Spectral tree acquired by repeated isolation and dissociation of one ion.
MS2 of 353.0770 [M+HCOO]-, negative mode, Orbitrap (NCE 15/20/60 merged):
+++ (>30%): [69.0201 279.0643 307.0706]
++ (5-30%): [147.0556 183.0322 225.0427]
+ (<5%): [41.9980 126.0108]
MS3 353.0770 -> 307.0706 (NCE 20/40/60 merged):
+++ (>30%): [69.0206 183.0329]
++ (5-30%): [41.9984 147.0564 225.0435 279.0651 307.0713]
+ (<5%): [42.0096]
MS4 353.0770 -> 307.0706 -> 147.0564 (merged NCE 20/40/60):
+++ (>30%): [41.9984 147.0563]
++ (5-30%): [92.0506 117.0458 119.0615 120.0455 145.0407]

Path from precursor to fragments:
C13H14ClN6O4- -(CH2O2)-> C12H12ClN6O2- -(C4H5ClN4O)-> C8H7N2O-
formula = C12H13ClN6O2
smiles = CNC(=O)c1cc(NC(=O)CCn2cnnn2)ccc1Cl
